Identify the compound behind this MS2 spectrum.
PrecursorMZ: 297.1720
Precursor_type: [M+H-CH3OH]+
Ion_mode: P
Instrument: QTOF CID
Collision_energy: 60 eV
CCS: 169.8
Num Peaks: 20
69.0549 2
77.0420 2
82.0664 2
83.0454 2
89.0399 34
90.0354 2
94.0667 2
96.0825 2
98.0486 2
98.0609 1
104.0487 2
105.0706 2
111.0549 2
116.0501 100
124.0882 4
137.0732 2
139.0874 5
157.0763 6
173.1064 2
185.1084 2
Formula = C18H24N4O2
Name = 1-amino-N-[(3-ethyl-1-methyl-1H-pyrazol-4-yl)methyl]-4-methoxy-2,3-dihydro-1H-indene-1-carboxamide
Smiles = CCc1nn(C)cc1CNC(=O)C1(N)CCc2c(OC)cccc21
